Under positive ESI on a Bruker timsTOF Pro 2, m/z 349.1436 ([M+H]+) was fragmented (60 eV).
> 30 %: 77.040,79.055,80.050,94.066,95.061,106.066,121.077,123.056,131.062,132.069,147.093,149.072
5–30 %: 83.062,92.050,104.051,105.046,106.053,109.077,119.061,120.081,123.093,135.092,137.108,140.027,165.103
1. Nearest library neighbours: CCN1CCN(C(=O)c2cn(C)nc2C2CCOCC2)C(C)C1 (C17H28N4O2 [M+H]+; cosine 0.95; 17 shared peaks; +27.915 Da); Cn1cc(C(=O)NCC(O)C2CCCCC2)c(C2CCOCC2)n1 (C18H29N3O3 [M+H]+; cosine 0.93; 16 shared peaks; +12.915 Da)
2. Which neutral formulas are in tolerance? C22H20O4 (+0.5 ppm), C17H21ClN4O2 (+2.9 ppm), C12H19ClF2N8 (-7.5 ppm), C17H26F2OS2 (-8.6 ppm); 82 CHNOPSFCl formulas within 10 ppm
3. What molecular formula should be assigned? C17H21ClN4O2
4. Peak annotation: 149.072 C8H9N2O+; 132.069 C8H8N2+; 121.077 C7H9N2+; 106.066 C7H8N+; 95.061 C5H7N2+
5. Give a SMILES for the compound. CC(NC(=O)c1cn(C)nc1C1CCOCC1)c1ccc(Cl)cn1
